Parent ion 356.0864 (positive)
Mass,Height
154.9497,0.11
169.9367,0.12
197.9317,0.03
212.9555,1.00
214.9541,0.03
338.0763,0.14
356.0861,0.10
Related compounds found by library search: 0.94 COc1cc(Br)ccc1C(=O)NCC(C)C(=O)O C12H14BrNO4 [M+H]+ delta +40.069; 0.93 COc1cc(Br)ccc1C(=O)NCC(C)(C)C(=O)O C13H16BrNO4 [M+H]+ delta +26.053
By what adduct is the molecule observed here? [M+H]+
Neutral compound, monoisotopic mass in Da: 355.0783
MolecularFormula: C16H22BrNO3
Unsaturation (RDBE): 6
Structure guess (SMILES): COc1cc(Br)ccc1C(=O)NCC(O)C1CCCCC1
Which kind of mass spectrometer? Bruker timsTOF Pro 2
Energy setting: 20/40/60 eV combined
Collision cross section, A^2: 178.6
